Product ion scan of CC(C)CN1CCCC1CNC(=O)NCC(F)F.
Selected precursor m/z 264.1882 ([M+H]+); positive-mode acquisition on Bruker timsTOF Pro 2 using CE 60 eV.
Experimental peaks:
strong (>30%): 84.081
medium (5-30%): 67.054 82.065 88.020 140.144
weak (<5%): 68.050 69.057 70.066 82.046 86.096 98.096 127.087
